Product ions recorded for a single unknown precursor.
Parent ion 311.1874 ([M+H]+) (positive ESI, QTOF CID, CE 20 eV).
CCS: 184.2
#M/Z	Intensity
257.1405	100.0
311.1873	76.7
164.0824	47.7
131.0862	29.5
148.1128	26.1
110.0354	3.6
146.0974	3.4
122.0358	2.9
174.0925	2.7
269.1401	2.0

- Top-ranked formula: C18H22N4O
- Anyone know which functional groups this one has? urea, benzene ring, pyrazole
- Structure, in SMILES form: CCC1c2ccccc2CN1C(=O)Nc1cnn(CC2CC2)c1
- Chemical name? N-[1-(cyclopropylmethyl)-1H-pyrazol-4-yl]-1-ethyl-2,3-dihydro-1H-isoindole-2-carboxamide
